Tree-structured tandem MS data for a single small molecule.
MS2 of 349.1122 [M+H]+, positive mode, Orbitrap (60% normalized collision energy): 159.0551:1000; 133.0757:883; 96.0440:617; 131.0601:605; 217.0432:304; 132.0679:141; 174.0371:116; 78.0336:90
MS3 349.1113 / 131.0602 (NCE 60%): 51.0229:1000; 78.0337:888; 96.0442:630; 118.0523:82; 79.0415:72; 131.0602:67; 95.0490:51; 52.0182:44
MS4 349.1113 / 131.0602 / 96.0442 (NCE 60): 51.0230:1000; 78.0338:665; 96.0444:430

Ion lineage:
C19H17N4OS+, minus C11H10N2OS gives C8H7N2+
{"formula": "C19H16N4OS", "smiles": "c1ccc(-c2cncc(CNC(=O)c3c(C)nc4ccccn34)c2)s1"}
